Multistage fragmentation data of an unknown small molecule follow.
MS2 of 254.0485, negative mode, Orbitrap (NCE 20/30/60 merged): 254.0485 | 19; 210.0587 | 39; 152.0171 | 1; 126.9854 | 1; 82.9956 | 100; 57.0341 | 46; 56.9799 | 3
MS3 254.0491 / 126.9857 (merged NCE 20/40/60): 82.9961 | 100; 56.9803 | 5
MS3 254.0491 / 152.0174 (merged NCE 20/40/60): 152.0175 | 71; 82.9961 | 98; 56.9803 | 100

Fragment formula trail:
C11H12NO4S-, minus C4H6O3 gives C7H6NOS-
Which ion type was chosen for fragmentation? [M-H]-. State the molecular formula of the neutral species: C11H13NO4S. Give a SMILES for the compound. O=C(O)CC1COCCN1C(=O)c1cccs1.
